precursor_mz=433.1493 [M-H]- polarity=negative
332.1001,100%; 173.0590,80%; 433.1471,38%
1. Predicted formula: C21H21F3N4O3
2. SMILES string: C(O)C(=O)NCCn1c(=O)c(C)nc2ccc(NCc3cccc(C(F)(F)F)c3)cc21
3. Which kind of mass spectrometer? Orbitrap ID-X, MSn scans merged into one pseudo-MS2
4. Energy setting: stepped or merged NCE 20/30/40/60
